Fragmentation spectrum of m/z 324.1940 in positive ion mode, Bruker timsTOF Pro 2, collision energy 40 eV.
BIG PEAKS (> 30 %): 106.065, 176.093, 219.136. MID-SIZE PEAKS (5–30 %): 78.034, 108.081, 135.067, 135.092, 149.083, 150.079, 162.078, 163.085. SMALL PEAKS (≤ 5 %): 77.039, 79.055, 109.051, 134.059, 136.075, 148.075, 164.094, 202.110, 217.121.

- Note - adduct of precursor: [M+H]+
- Molecular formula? C17H21N7
- What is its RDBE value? 11
- Please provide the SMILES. Cc1cc(N2CCN(C(C)c3cccnc3)CC2)n2ncnc2n1
